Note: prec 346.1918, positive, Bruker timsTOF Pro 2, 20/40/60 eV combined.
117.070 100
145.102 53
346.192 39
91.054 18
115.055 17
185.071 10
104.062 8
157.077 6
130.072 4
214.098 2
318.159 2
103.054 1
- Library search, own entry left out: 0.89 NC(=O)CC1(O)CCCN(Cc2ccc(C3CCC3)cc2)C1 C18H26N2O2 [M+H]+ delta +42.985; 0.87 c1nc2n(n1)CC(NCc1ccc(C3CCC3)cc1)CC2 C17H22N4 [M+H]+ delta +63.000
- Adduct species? [M+H]+
- Monoisotopic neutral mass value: 345.1841
- Possible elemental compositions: C22H23N3O (+1.2 ppm), C14H27N5O3S (+3.1 ppm), C17H23F4N3 (+5.0 ppm), C11H25F2N5O5 (+6.2 ppm); 36 CHNOPSFCl formulas within 10 ppm
- Deduce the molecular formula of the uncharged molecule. C22H23N3O
- Major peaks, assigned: 185.071 C11H9N2O+; 145.102 C11H13+; 117.070 C9H9+; 115.055 C9H7+; 91.054 C7H7+
- rdbe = 13
- Functional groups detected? amide, benzene ring, pyrazole
- Structure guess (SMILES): O=C(Cc1ccc(-n2cccn2)cc1)NCc1ccc(C2CCC2)cc1
- Name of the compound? N-[(4-cyclobutylphenyl)methyl]-2-[4-(1H-pyrazol-1-yl)phenyl]acetamide
